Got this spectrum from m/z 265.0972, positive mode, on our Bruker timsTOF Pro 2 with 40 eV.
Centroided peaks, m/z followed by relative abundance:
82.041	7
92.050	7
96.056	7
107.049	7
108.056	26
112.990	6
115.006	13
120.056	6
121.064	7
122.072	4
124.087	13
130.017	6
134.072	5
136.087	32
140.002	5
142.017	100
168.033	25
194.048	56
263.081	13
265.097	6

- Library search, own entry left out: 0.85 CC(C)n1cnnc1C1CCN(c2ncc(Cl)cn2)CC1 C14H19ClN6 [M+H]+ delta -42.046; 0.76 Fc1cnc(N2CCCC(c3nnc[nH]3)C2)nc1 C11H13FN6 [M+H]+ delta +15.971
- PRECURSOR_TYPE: [M+H]+
- Possible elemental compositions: C16H12N2O2 (+0.2 ppm), C8H13F5N2O2 (+0.8 ppm), C11H13ClN6 (+3.4 ppm), C14H11F3N2 (+9.4 ppm); 25 CHNOPSFCl formulas within 10 ppm
- Composition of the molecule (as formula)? C11H13ClN6
- Proper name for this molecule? 5-chloro-2-[4-(4H-1,2,4-triazol-3-yl)piperidin-1-yl]pyrimidine
- What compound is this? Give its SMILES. Clc1cnc(N2CCC(c3nnc[nH]3)CC2)nc1
